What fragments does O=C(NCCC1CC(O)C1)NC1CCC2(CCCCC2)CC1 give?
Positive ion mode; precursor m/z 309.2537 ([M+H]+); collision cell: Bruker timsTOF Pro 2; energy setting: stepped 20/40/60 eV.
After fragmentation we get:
67.0543 (4)
77.0384 (2)
79.0544 (10)
81.0699 (24)
83.0856 (2)
95.0860 (19)
98.0968 (14)
109.1015 (5)
116.1076 (76)
141.1031 (2)
168.1749 (8)
291.2437 (21)
309.2544 (100)
Ion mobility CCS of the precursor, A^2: 187.1
